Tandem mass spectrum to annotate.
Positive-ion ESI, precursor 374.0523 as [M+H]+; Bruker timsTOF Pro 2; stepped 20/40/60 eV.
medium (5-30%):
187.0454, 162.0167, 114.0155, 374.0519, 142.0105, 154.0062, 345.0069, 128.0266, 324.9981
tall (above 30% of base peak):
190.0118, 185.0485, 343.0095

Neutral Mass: 373.0441
Formula: C15H11ClF3N3O3
Rdbe: 10
Smiles: CNC(=O)c1cc(NC(=O)c2ccc(C(F)(F)F)[nH]c2=O)ccc1Cl
